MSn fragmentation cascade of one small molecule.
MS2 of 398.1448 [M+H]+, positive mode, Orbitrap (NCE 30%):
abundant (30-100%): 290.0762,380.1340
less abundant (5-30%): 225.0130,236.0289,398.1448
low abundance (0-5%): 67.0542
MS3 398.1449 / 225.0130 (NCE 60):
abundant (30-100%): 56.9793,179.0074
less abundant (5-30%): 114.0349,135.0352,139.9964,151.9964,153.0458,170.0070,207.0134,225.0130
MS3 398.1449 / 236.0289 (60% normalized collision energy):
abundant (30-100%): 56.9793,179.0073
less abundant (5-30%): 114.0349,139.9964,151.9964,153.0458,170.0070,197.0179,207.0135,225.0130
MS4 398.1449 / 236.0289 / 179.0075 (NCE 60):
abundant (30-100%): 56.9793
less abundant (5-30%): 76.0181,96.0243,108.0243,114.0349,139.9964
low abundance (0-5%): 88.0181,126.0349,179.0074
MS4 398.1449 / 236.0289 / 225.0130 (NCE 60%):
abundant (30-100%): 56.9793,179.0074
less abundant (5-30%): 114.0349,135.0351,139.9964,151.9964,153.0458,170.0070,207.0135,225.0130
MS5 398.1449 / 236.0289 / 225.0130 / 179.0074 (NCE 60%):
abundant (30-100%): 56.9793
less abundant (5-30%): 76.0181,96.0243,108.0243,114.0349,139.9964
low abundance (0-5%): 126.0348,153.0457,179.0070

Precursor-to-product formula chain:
C20H21FN5OS+, minus C8H16FN3 gives C12H5N2OS+
C20H21FN5OS+, minus C10H14N2 gives C10H7FN3OS+, minus C2H3NO gives C8H4FN2S+
FORMULA: C20H20FN5OS
SMILES: Cc1cccc(NCC2CCCN2C(=O)c2csc(-c3ncccc3F)n2)n1
